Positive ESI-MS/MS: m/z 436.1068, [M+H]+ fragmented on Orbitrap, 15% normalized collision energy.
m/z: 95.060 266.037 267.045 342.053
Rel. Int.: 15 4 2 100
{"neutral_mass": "435.0986", "formula": "C23H18ClN3O4", "fragments": "342.053 C18H13ClNO4+, 266.037 C16H9ClNO+, 95.060 C5H7N2+", "name": "Mcl1-IN-1", "smiles": "O=C(O)COc1ccccc1C(Nc1ccccn1)c1cc(Cl)c2cccnc2c1O"}
